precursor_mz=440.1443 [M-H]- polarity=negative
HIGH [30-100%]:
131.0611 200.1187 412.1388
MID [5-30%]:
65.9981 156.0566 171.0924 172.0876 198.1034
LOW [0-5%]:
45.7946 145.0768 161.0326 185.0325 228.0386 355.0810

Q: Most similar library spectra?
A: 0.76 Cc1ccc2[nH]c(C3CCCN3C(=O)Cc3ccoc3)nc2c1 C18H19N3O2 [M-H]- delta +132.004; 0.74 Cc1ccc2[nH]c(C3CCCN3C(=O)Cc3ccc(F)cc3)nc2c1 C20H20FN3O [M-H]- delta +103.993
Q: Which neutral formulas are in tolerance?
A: C21H26F3N3S2 (-1.0 ppm), C16H32N3O5PS2 (-1.2 ppm), C21H18F3N7O (-2.1 ppm); 109 CHNOPSFCl formulas within 5 ppm
Q: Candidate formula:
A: C21H18F3N7O
Q: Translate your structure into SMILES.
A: Cc1ccc2nc(C3CCCN3C(=O)c3cn(-c4ccc(C(F)(F)F)cn4)nn3)[nH]c2c1
Q: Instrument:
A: Orbitrap ID-X, MSn scans merged into one pseudo-MS2
Q: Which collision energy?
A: merged NCE 15/20/40/60
